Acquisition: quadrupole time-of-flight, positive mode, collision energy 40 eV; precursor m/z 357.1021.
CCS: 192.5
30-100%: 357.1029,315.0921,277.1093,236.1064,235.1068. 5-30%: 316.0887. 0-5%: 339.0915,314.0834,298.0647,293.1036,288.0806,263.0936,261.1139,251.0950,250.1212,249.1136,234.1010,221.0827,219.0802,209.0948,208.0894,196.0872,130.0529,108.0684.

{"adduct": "[M+H]+", "neutral_mass": "356.0943", "precursor_ion": "C17H17N4O3S+", "fragments": "315.0921 C15H15N4O2S+, 277.1093 C16H13N4O+, 263.0936 C15H11N4O+", "neutral_losses": "C2H2O (ketene) to 315.0921", "formula": "C17H16N4O3S", "rdbe": "12", "groups": "amide, aniline nitrogen, benzene ring, pyrimidine", "smiles": "CC(=O)Nc1ccc(Nc2ncnc3ccc(S(C)(=O)=O)cc23)cc1"}
